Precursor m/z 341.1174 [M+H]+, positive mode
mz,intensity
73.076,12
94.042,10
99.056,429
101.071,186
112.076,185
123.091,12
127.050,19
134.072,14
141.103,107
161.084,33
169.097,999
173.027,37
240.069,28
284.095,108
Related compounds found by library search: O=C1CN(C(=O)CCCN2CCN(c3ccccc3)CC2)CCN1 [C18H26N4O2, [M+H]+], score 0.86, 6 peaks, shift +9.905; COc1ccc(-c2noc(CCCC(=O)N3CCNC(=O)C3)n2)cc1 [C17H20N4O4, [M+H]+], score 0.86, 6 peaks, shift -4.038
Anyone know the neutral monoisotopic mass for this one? 340.1093
Which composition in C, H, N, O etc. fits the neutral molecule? C15H20N2O5S
Structure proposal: CS(=O)(=O)c1ccc(OCCCC(=O)N2CCNC(=O)C2)cc1
Which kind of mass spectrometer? Bruker timsTOF Pro 2
CE: 40 eV
CCS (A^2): 162.8
